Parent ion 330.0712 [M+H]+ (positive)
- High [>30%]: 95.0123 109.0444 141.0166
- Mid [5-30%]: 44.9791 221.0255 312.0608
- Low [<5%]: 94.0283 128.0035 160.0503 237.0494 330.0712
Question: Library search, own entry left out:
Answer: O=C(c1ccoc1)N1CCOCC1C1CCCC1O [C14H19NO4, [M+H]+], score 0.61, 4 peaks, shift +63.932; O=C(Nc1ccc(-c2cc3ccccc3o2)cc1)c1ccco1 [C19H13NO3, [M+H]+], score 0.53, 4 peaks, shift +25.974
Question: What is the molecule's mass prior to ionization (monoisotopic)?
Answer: 329.0634
Question: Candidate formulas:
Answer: C16H12FN3O2S (+1.5 ppm), C13H16ClF4NS (+3.4 ppm), C8H16FN5O4S2 (+3.5 ppm), C11H13ClFN7S (+4.1 ppm), C9H16ClF4NO5 (-4.2 ppm); 39 CHNOPSFCl formulas within 5 ppm
Question: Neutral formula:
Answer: C16H12FN3O2S
Question: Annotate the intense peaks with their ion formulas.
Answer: 141.0166 C7H6FS+, 109.0444 C7H6F+, 95.0123 C5H3O2+
Question: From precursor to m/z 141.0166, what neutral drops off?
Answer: C9H7N3O2
Question: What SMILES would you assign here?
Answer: C(=O)(Nc1ccc(SCc2ccccc2F)nn1)c1ccco1
Question: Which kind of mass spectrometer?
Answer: Orbitrap ID-X
Question: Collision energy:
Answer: 45% (normalized)
